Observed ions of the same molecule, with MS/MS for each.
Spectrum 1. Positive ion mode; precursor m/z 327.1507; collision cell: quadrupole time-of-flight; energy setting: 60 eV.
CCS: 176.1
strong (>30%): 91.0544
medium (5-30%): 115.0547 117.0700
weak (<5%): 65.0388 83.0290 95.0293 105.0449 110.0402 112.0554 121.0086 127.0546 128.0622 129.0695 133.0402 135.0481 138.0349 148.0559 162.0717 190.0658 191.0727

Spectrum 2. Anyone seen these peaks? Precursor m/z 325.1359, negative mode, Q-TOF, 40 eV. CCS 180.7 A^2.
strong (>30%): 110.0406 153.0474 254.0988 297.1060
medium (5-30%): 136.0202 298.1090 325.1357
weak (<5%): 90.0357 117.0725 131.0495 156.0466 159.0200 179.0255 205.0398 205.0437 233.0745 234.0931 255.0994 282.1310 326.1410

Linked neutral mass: 326.1434 from 327.1507 as [M+H]+; 326.1432 from 325.1359 as [M-H]-
{"formula": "C19H19FN2O2", "fragments": "from the [M+H]+ precursor, 128.0622 C10H8+, 117.0700 C9H9+, 115.0547 C9H7+, 110.0402 C6H5FN+, 91.0544 C7H7+", "smiles": "NC(=O)c1cc(NC(=O)C2(Cc3ccccc3)CCC2)ccc1F"}
